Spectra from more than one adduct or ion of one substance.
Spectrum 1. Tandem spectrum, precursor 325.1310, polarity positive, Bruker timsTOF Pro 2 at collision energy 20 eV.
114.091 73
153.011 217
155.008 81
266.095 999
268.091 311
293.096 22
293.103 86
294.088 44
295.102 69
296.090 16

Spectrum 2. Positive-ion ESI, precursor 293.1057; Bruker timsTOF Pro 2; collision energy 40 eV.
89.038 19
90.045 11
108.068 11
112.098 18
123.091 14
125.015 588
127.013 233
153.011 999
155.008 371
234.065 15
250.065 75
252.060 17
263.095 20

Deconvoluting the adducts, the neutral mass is 324.1237 from 325.1310 as [M+H]+, 324.1246 from 293.1057 as [M+H-CH3OH]+.
Formula: C16H21ClN2O3
Fragments: from the [M+H]+ precursor, 294.088 C15H17ClNO3+; 293.103 C15H18ClN2O2+; 266.095 C14H17ClNO2+; 153.011 C8H6ClO+; 114.091 C6H12NO+
Smiles: CNC(=O)C1(COC)CCCN1C(=O)c1cc(C)cc(Cl)c1
